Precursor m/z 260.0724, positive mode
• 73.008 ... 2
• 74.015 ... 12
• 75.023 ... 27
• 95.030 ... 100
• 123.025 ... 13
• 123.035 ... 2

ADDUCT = [M+H]+
NEUTRAL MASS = 259.0645
FORMULA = C14H10FNO3
PRECURSOR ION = C14H11FNO3+
FRAGMENTS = 123.025 C7H4FO+; 95.030 C6H4F+; 75.023 C6H3+; 74.015 C6H2+
RDBE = 10
GROUPS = carboxylic acid; amide; benzene ring; aryl fluoride
NAME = 4-(4-fluorobenzamido)benzoic acid
SMILES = O=C(O)c1ccc(NC(=O)c2ccc(F)cc2)cc1
INSTRUMENT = Bruker timsTOF Pro 2
COLLISION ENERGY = 60 eV
CCS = 158.8
